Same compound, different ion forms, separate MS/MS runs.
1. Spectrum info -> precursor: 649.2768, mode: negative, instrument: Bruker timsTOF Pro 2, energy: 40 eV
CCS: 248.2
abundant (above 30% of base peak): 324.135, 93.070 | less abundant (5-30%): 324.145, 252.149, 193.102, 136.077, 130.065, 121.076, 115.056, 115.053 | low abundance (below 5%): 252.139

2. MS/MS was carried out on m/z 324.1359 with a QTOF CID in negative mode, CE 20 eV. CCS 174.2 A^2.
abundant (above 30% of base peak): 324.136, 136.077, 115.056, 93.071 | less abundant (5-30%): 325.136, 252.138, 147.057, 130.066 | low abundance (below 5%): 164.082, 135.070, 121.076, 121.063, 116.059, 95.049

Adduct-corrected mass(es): 325.1420 from 649.2768 as [2M-H]-, 325.1432 from 324.1359 as [M-H]-.
{"formula": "C18H19N3O3", "fragments": "from the [2M-H]- precursor, 324.135 C18H18N3O3-; 136.077 C8H10NO-; 130.065 C9H8N-; 115.056 C9H7-; 93.070 C7H9-", "smiles": "C#CCCC1(CCC(=O)NC2CC(C(=O)O)c3ccccc32)N=N1"}
